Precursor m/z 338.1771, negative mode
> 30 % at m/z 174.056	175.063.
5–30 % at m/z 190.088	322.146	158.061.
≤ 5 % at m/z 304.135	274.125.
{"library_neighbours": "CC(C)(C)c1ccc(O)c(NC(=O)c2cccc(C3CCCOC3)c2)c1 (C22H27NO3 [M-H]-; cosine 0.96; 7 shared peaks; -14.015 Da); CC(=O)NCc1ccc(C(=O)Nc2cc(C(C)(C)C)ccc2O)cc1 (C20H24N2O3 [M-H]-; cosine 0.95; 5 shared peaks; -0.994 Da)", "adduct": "[M-H]-", "neutral_mass": "339.1834", "formula": "C21H25NO3", "fragments": "322.146 C20H20NO3-, 304.135 C20H18NO2-, 190.088 C11H12NO2-, 175.063 C10H9NO2-, 174.056 C10H8NO2-, 158.061 C10H8NO-", "smiles": "CC(C)(C)c1ccc(O)c(NC(=O)c2cccc(C3CCOC3)c2)c1", "instrument": "Bruker timsTOF Pro 2", "collision_energy": "60 eV", "ccs": "196.3"}
